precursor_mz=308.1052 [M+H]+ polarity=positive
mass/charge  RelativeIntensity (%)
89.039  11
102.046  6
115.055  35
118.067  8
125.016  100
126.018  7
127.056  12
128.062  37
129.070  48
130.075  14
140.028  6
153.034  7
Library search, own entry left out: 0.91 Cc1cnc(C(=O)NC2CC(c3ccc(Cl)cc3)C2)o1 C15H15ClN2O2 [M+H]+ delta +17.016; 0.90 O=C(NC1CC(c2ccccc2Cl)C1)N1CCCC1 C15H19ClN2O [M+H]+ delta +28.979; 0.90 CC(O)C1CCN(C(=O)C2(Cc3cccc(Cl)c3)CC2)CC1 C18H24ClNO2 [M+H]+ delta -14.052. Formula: C16H18ClNO3. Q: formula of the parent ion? C16H19ClNO3+. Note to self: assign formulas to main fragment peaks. 129.070 C10H9+; 128.062 C10H8+; 125.016 C7H6Cl+. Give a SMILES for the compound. O=C(CC1COC(=O)C1)NC1(Cc2cccc(Cl)c2)CC1. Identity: N-{1-[(3-chlorophenyl)methyl]cyclopropyl}-2-(5-oxooxolan-3-yl)acetamide. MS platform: Bruker timsTOF Pro 2. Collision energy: 60 eV. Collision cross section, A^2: 167.4.
